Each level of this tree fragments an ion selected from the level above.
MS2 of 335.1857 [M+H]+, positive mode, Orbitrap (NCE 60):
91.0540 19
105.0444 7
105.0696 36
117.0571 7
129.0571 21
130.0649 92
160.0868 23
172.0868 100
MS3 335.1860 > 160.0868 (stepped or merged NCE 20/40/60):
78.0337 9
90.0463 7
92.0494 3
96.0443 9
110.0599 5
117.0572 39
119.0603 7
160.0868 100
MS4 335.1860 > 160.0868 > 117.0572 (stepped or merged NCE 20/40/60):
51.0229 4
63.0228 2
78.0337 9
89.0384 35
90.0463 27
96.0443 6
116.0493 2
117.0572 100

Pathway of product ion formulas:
C20H23N4O+ -(C11H13NO)-> C9H10N3+ -(CH3N2)-> C8H7N+
1. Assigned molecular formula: C20H22N4O
2. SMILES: N(Cc1cc(-c2ccccn2)nn1C)C(=O)C(CC)c1ccccc1
